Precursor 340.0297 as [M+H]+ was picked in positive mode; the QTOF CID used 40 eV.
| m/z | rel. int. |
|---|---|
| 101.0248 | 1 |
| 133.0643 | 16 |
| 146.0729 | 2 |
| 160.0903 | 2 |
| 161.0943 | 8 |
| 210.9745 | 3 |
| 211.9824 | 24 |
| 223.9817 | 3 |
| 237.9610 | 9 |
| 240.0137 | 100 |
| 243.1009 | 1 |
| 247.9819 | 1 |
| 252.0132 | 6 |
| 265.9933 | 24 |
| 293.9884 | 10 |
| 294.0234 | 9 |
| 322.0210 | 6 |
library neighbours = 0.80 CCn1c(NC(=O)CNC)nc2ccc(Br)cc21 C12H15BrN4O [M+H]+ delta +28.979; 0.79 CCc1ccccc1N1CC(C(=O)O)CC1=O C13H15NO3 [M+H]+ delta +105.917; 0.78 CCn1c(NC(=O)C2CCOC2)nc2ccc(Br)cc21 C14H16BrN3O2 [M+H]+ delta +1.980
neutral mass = 339.0219
formula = C13H14BrN3O3
groups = carboxylic acid, amide, benzene ring, imidazole, aryl bromide
smiles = CCn1c(NC(=O)CCC(=O)O)nc2ccc(Br)cc21
